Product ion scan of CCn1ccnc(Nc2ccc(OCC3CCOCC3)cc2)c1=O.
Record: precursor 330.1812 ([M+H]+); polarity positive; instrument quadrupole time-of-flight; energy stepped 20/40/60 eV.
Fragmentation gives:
99.081 2
109.053 6
159.056 2
174.067 2
186.067 4
188.082 2
202.062 3
204.077 20
230.093 4
231.100 4
232.109 19
244.109 4
330.183 100
